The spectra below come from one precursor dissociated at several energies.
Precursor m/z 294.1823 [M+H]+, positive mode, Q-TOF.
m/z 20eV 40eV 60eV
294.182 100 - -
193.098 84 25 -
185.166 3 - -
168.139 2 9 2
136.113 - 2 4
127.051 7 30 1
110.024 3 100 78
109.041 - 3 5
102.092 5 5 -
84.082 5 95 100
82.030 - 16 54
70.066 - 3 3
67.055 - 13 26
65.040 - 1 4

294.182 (C15H24N3O3+) is most intense at low collision energy but is overtaken by 84.082 (C5H10N+) at high collision energy.
- Annotate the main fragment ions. 193.098 C10H13N2O2+, 127.051 C5H7N2O2+, 110.024 C5H4NO2+, 84.082 C5H10N+, 82.030 C4H4NO+, 67.055 C5H7+
- Neutral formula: C15H23N3O3
- Give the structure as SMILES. COC1CCN(C2CCCC2NC(=O)Cc2ccon2)C1
